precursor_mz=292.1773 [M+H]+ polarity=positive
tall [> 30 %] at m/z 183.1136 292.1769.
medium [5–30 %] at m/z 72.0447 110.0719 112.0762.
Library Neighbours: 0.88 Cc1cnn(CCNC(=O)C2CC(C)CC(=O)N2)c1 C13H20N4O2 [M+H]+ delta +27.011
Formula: C14H21N5O2
Smiles: CC1CC(=O)NC(C(=O)NCCn2cnnc2C2CC2)C1
Instrument: Bruker timsTOF Pro 2
Collision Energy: 20 eV
Ccs: 163.1
